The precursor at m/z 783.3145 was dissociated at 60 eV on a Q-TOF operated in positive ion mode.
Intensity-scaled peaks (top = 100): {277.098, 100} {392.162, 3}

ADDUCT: [2M+H]+
FORMULA: C22H21N3O4
PRECURSOR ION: C44H43N6O8+
FRAGMENTS: 392.162 C22H22N3O4+, 277.098 C17H13N2O2+
SMILES: COc1cccc(-c2nn(-c3ccccc3)cc2C(=O)N2CCC(C(=O)O)C2)c1
